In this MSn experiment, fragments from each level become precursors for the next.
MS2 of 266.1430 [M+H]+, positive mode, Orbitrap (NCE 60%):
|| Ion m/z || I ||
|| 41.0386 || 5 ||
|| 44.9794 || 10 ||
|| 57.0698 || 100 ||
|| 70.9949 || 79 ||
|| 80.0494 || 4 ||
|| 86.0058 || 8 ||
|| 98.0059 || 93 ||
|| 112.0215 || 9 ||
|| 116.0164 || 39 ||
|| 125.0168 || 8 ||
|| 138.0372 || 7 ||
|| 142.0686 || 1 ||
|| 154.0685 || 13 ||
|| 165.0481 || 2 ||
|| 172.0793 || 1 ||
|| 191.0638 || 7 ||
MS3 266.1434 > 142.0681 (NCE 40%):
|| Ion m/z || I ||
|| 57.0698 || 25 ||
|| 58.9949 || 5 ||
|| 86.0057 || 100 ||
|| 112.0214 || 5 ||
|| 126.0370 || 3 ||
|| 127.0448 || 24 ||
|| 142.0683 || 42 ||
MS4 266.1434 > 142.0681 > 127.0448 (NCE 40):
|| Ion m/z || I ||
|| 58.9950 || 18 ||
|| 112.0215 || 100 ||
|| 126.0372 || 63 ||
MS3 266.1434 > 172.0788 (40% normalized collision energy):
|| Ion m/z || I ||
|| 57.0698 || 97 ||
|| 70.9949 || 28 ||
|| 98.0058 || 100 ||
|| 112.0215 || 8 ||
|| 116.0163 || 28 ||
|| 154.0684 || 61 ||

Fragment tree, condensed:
C12H20N5S+ -(C5H8N4)-> C7H12NS+ -(CH3)-> C6H9NS+
Question: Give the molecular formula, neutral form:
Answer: C12H19N5S
Question: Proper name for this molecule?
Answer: 1-{1-[(2-tert-butyl-1,3-thiazol-4-yl)methyl]-1H-1,2,3-triazol-4-yl}ethan-1-amine
Question: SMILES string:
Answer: CC(N)c1cn(Cc2csc(C(C)(C)C)n2)nn1
